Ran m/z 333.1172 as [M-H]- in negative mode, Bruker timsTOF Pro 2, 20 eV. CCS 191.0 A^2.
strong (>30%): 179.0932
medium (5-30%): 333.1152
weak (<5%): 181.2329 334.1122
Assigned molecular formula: C16H16F2N4O2
Determine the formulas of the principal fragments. 179.0932 C8H11N4O-
What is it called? 1-[3-(2-amino-6-hydroxypyrimidin-4-yl)pyrrolidin-1-yl]-2-(2,5-difluorophenyl)ethan-1-one
Candidate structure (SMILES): Nc1nc(O)cc(C2CCN(C(=O)Cc3cc(F)ccc3F)C2)n1
